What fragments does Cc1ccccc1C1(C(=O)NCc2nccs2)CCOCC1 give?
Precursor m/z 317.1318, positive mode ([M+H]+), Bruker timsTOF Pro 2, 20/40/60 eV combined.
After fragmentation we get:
#1 m/z: 83.049; Int: 7 C5H7O+
#2 m/z: 91.055; Int: 19 C7H7+
#3 m/z: 105.070; Int: 50 C8H9+
#4 m/z: 115.055; Int: 14 C9H7+
#5 m/z: 117.070; Int: 32 C9H9+
#6 m/z: 119.086; Int: 29 C9H11+
#7 m/z: 129.070; Int: 8 C10H9+
#8 m/z: 130.078; Int: 6 C10H10+
#9 m/z: 131.086; Int: 51 C10H11+
#10 m/z: 141.070; Int: 4 C11H9+
#11 m/z: 142.078; Int: 18 C11H10+
#12 m/z: 145.102; Int: 21 C11H13+
#13 m/z: 147.081; Int: 4 C10H11O+
#14 m/z: 157.102; Int: 22 C12H13+
#15 m/z: 175.112; Int: 100 C12H15O+
#16 m/z: 317.132; Int: 30 C17H21N2O2S+
CCS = 174.2
